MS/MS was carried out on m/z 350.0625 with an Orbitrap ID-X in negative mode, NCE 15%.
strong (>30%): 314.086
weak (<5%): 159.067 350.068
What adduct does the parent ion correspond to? [M+Cl]-
What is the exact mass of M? 315.0932
Based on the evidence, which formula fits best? C15H11F2N5O
Predicted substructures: amide, benzene ring, aryl fluoride
Molecular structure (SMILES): O=C(Nc1ccc(F)c(F)c1)c1ccc2nnc(C3CC3)n2n1
